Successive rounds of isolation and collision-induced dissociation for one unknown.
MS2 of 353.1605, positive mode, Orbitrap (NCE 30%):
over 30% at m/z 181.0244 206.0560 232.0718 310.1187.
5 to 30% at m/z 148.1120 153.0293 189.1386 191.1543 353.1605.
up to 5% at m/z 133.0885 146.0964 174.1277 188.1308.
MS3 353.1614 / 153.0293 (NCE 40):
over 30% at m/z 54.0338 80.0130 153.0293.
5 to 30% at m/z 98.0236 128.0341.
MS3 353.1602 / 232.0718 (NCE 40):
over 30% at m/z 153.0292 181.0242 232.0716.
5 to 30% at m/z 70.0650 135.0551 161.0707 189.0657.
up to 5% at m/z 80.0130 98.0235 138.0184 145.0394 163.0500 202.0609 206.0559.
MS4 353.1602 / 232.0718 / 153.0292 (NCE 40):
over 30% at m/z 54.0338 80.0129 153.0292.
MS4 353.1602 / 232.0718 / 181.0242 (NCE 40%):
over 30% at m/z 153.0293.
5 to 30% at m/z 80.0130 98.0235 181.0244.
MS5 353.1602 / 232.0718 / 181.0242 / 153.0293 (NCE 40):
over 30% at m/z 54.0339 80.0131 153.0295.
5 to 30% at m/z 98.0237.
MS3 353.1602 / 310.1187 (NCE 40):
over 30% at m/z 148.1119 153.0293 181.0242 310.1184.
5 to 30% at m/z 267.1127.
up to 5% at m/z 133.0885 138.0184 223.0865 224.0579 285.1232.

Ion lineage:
C19H21N4O3+, minus C8H11N gives C11H10N3O3+
C19H21N4O3+, minus C2H5N gives C17H16N3O3+
Adduct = [M+H]+
Formula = C19H20N4O3
Smiles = c1(C(=O)N2CCN(c3cccc(C)c3C)CC2)ccc2oc(=O)[nH]c2n1
Name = 5-[4-(2,3-dimethylphenyl)piperazine-1-carbonyl]-2H,3H-[1,3]oxazolo[4,5-b]pyridin-2-one
